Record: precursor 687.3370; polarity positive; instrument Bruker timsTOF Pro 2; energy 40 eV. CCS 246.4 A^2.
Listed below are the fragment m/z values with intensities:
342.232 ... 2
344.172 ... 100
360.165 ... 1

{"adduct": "[2M+H]+", "formula": "C17H21N5O3", "precursor_ion": "C34H43N10O6+"}
